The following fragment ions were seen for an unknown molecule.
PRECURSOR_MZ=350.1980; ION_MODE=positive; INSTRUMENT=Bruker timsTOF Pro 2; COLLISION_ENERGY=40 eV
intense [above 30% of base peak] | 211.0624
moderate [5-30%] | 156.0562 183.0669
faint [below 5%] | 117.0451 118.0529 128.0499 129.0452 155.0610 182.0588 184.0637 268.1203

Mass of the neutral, [M+H]+ basis: 350.1980 - 1.0073 = 349.1907 Da
Of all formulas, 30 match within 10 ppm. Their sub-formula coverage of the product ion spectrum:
C12H25ClFN9 +0.5 ppm, 68%
C17H32FNOS2 -0.6 ppm, 65%
C20H23N5O +1.3 ppm, 100%
C16H28FNO6 +1.9 ppm, 76%
C20H31NS2 +2.7 ppm, 64%
Fragment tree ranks C20H23N5O first (+1.3 ppm, RDBE 12).
Proposed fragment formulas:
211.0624 C11H7N4O+, loss of C9H17N
183.0669 C10H7N4+, loss of C10H17NO
156.0562 C9H6N3+, loss of C11H18N2O
Likely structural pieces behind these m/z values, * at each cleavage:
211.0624 *C(=O)c1ccc(-n2ncc(C#N)c2N)cc1
183.0669 *c1ccc(-n2ncc(C#N)c2N)cc1
156.0562 *c1ccc(-n2ncc(*)c2N)cc1
The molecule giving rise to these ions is N#Cc1cnn(-c2ccc(C(=O)N(C3CCCCC3)C3CC3)cc2)c1N (C20H23N5O).
Isomeric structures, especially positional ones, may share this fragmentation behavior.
